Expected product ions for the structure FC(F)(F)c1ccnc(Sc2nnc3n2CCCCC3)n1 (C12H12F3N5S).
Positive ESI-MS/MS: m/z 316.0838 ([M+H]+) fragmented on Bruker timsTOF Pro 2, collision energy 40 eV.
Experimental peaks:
| m/z | rel. int. | ion |
|---|---|---|
| 181.0049 | 23 | C5H4F3N2S+ |
| 205.0055 | 22 |  |
| 215.0551 | 13 |  |
| 221.0114 | 14 |  |
| 257.1020 | 41 |  |
| 261.0303 | 28 | C8H6F3N5S+ |
| 274.0378 | 18 | C9H7F3N5S+ |
| 316.0850 | 100 | C12H13F3N5S+ |
